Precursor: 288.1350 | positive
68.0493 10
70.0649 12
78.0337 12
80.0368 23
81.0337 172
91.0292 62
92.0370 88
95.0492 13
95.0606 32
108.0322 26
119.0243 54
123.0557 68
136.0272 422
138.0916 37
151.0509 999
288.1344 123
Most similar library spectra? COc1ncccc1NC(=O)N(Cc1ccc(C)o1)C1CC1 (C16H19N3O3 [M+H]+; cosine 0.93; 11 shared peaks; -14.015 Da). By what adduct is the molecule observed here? [M+H]+. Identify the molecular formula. C15H17N3O3. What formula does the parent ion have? C15H18N3O3+. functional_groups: methoxy; urea; pyridine; furan. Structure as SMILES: c1ccnc(OC)c1NC(=O)N(Cc1ccco1)C1CC1. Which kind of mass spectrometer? Bruker timsTOF Pro 2. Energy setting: stepped 20/40/60 eV. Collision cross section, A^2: 169.1.
